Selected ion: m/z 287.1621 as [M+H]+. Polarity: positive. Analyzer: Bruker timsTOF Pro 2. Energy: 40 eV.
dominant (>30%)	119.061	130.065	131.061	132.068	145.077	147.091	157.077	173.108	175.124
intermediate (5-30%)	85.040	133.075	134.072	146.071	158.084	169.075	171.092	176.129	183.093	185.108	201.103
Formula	C14H18N6O
Smiles	n1cn(CC(=O)Nc2ccccc2N2CCCCC2)nn1
